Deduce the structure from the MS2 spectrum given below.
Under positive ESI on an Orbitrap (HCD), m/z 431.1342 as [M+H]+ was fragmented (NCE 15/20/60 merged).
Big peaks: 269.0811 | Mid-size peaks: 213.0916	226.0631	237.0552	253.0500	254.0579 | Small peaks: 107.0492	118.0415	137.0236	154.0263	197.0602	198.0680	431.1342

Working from [M+H]+: M = 431.1342 - 1.0073 = 430.1269 Da.
Even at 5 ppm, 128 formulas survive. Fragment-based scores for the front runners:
C17H19N8O4P +0.5 ppm, 100%
C23H26O4S2 -0.8 ppm, 100%
C22H22O9 +1.3 ppm, 100%
Tied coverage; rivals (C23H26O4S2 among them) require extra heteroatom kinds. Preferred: C22H22O9, +1.3 ppm, RDBE 12.
Fragment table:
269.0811 C16H13O4+, loss of an anhydrohexose (C6H10O5)
254.0579 C15H10O4+, loss of C7H13O5
253.0500 C15H9O4+, loss of C7H14O5
237.0552 C15H9O3+, loss of C7H14O6
226.0631 C14H10O3+, loss of C8H13O6
118.0415 C8H6O+, loss of C14H17O8
Which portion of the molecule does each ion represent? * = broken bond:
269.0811 *Oc1ccc2c(=O)c(-c3ccc(OC)cc3)coc2c1
254.0579 *Oc1ccc(-c2coc3cc(O*)ccc3c2=O)cc1
253.0500 *Oc1ccc(-c2coc3cc(O*)ccc3c2=O)cc1
Identity: Ononin, C22H22O9, structure COc1ccc(-c2coc3cc(OC4OC(CO)C(O)C(O)C4O)ccc3c2=O)cc1.
From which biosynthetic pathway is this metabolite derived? Shikimates and Phenylpropanoids; Isoflavonoids; Isoflavones
